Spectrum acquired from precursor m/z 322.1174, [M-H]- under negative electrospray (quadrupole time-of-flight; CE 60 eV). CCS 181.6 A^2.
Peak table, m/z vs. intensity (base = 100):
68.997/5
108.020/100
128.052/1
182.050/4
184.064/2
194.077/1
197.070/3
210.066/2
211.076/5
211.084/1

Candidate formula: C16H16F3N3O. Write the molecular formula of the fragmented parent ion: C16H15F3N3O-. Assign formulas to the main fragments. 182.050 C11H6N2O-, 108.020 C4H2N3O-, 68.997 CF3-. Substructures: amide; benzene ring; pyrazole; trifluoromethyl. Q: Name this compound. 4-cyclobutyl-N-[1-(2,2,2-trifluoroethyl)-1H-pyrazol-4-yl]benzamide. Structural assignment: O=C(Nc1cnn(CC(F)(F)F)c1)c1ccc(C2CCC2)cc1.
